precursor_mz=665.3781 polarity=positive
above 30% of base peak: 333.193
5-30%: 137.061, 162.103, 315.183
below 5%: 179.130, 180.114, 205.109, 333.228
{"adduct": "[2M+H]+", "formula": "C17H24N4O3", "fragments": "333.193 C17H25N4O3+; 315.183 C17H23N4O2+; 137.061 C8H9O2+", "smiles": "CC(C)c1occc1C(=O)NCC1CC(c2nncn2C)CC1O", "instrument": "Bruker timsTOF Pro 2", "collision_energy": "20/40/60 eV combined", "ccs": "252.3"}
